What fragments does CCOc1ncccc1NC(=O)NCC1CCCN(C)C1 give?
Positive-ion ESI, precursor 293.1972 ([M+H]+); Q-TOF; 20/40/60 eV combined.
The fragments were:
#|m/z (Th)|abundance
1|81.0458|3
2|84.0814|3
3|91.0296|6
4|93.0452|8
5|109.0402|4
6|110.0972|11
7|111.0561|14
8|112.1128|31
9|119.0246|8
10|129.1395|48
11|137.0354|38
12|139.0877|4
13|155.1189|100
14|165.0668|26
15|293.1974|51
Ion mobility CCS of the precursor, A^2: 179.3
